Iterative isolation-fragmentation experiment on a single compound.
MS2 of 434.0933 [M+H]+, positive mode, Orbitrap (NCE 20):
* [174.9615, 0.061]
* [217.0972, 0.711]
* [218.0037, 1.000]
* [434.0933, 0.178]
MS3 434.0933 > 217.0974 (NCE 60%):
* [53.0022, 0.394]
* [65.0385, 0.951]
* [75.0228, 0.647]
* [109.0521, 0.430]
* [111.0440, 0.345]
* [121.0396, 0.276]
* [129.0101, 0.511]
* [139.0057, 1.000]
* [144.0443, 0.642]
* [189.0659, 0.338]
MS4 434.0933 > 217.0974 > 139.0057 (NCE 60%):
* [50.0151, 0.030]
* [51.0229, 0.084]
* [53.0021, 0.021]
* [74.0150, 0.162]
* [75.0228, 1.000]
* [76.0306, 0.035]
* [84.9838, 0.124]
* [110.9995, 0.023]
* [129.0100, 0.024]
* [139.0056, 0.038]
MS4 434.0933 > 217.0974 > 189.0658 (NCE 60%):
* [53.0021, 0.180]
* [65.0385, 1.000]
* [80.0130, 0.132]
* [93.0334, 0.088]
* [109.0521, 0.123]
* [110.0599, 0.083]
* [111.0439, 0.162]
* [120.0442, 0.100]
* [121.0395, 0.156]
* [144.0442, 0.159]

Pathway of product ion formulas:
C20H21ClN3O4S+ -(C8H8ClNO2S)-> C12H13N2O2+ -(C2H4)-> C10H9N2O2+
1. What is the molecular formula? C20H20ClN3O4S
2. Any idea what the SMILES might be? C(CNS(=O)(=O)c1ccccc1Cl)Oc1ccc(-c2ccc(OCC)cc2)nn1
